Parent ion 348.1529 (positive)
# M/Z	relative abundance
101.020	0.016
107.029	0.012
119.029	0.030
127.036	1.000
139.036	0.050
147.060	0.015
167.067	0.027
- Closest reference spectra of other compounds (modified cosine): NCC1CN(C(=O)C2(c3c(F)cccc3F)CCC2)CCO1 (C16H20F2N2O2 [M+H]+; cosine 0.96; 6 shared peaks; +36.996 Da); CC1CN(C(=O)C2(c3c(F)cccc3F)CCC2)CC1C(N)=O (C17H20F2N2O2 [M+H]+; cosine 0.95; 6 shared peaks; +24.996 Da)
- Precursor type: [M+H]+
- MolecularFormula: C18H19F2N3O2
- Assigned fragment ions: 139.036 C8H5F2+; 127.036 C7H5F2+
- Can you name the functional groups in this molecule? amide; alcohol; benzene ring; pyrazole; aryl fluoride
- Assigned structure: O=C(NC1CC(O)C1n1cccn1)C1(c2c(F)cccc2F)CCC1
- MS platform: Bruker timsTOF Pro 2
- CE: 60 eV
- CCS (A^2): 172.1
